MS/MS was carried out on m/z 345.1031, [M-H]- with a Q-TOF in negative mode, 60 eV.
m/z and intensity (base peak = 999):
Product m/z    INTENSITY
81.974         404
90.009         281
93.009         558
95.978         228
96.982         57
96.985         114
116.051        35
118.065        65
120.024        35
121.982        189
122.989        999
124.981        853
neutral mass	346.1100
formula	C16H18N4O3S
rdbe	10
groups	amide; carbamate; pyridine; thiazole
smiles	n1ccc(C2(CNC(=O)c3ncsc3NC(=O)OCC)CC2)cc1
